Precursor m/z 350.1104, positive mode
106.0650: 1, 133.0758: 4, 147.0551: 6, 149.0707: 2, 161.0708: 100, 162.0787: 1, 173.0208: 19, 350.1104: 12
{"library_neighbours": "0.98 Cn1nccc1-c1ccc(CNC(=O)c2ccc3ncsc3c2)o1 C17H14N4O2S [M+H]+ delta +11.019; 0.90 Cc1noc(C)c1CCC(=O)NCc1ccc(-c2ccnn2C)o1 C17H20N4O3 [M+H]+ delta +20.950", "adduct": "[M+H]+", "candidate_formulas": "C13H21FN3O3PS (+1.7 ppm), C17H14F3N3O2 (-2.0 ppm), C9H22Cl2FN7S (+3.7 ppm); 46 CHNOPSFCl formulas within 5 ppm", "formula": "C17H14F3N3O2", "fragments": "173.0208 C8H4F3O+; 161.0708 C9H9N2O+; 147.0551 C8H7N2O+", "smiles": "Cn1nccc1-c1ccc(CNC(=O)c2ccccc2C(F)(F)F)o1", "instrument": "Orbitrap ID-X", "collision_energy": "45% (normalized)"}
